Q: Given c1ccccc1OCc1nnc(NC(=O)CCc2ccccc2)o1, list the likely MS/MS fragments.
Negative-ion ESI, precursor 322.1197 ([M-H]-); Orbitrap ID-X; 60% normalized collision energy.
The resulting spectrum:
m/z,rel. int.
41.0140,0.02
41.9980,0.16
93.0339,1.00
97.0275,0.11
173.0710,0.11
